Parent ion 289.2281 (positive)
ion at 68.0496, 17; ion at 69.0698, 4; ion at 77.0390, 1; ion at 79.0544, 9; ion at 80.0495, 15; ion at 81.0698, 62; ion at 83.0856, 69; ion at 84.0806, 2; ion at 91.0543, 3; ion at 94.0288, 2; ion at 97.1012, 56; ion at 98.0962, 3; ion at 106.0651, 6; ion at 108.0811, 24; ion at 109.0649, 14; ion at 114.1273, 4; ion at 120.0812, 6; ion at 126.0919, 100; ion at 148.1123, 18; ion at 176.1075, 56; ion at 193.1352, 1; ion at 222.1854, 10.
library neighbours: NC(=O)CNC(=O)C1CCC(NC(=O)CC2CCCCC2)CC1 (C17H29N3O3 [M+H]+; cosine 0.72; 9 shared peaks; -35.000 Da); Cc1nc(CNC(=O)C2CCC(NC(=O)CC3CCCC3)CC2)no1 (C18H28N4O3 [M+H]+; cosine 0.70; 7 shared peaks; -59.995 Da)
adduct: [M+H]+
candidate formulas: C15H29FN2O2 (-1.7 ppm), C18H28N2O (+2.3 ppm), C16H33O2P (-3.4 ppm); 6 CHNOPSFCl formulas within 10 ppm
formula: C18H28N2O
fragments: 126.0919 C7H12NO+, 83.0856 C6H11+, 81.0698 C6H9+
smiles: CC1CCCCC1NC(=O)C1CCC(n2cccc2)CC1
instrument: Bruker timsTOF Pro 2
collision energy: 40 eV
ccs: 178.1
